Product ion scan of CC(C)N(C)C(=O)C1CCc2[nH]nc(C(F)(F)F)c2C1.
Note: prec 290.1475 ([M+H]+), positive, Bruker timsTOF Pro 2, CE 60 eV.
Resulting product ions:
77.0385 (16) 91.0545 (34) 92.0496 (17)[C6H6N+] 119.0609 (28)[C7H7N2+] 123.0358 (37)[C6H4FN2+] 143.0420 (82)[C6H5F2N2+] 160.0874 (22)[C9H10N3+] 169.0577 (100)[C8H7F2N2+]
CCS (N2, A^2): 161.8
